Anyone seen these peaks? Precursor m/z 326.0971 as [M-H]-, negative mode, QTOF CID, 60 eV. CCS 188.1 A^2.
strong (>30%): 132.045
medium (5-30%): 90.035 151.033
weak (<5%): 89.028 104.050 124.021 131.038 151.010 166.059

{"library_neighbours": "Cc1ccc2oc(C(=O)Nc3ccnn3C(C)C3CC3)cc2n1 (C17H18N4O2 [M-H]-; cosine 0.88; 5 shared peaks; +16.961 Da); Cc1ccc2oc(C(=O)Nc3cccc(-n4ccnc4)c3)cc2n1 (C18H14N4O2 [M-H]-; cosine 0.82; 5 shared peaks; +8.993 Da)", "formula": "C17H17N3O2S", "fragments": "151.033 C7H7N2S-, 132.045 C8H6NO-, 90.035 C6H4N-", "smiles": "Cc1ccc2oc(C(=O)Nc3nc4c(s3)CCC4(C)C)cc2n1"}
